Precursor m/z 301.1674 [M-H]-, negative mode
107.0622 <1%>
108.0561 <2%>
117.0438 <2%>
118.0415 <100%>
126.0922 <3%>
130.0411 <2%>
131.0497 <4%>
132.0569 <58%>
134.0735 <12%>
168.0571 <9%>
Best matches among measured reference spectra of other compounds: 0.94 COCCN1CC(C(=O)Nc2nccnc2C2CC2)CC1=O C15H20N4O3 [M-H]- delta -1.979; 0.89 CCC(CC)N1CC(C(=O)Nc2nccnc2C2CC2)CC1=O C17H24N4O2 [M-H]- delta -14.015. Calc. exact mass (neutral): 302.1743. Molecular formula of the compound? C16H22N4O2. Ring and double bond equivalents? 8. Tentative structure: CC(C)(C)N1CC(C(=O)Nc2nccnc2C2CC2)CC1=O. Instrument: Bruker timsTOF Pro 2. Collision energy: 60 eV. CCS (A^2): 179.3.
